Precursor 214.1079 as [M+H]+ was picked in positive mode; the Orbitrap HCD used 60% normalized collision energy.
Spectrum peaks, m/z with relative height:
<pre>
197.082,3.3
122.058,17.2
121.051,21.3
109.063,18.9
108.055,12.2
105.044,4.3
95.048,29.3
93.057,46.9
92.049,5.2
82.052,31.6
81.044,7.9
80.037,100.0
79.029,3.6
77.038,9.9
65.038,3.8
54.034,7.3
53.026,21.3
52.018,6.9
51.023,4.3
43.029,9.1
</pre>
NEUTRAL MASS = 213.1014
FORMULA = C11H11N5
RDBE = 9
GROUPS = benzene ring; pyridine
SMILES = Nc1ccc(N=Nc2ccccc2)c(N)n1
NAME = phenazopyridine
